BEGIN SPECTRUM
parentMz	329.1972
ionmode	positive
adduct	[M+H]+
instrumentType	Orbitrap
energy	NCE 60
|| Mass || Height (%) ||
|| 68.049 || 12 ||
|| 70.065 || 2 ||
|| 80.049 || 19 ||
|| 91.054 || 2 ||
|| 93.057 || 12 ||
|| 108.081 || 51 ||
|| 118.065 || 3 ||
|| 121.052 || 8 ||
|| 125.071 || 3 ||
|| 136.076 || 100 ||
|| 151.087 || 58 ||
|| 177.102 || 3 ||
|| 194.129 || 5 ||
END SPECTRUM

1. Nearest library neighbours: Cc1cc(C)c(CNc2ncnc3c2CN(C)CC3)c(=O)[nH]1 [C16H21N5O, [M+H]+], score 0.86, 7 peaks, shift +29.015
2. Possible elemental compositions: C18H24N4O2 (0.0 ppm), C9H26FN8O2P (-0.3 ppm), C15H28ClF3N2 (+1.9 ppm), C13H25ClN8 (+2.6 ppm), C17H28O6 (+4.1 ppm); 16 CHNOPSFCl formulas within 5 ppm
3. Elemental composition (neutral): C18H24N4O2
4. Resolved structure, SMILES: COc1ccnc(N2CCN(C(=O)c3cc[nH]c3C(C)C)CC2)c1
